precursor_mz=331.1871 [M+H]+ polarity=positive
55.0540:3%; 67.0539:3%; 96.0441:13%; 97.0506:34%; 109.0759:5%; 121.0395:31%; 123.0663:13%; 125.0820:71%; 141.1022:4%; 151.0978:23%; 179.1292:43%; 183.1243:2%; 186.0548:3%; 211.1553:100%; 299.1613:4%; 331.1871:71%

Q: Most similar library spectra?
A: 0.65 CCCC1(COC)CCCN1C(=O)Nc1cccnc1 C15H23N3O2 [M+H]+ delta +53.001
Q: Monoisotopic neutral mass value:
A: 330.1804
Q: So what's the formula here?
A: C16H22N6O2
Q: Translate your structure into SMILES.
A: CCn1c(C(=O)Nc2ccccn2)nnc1N1CCC(OC)CC1
Q: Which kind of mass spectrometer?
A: Orbitrap ID-X
Q: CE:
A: stepped or merged NCE 20/30/60
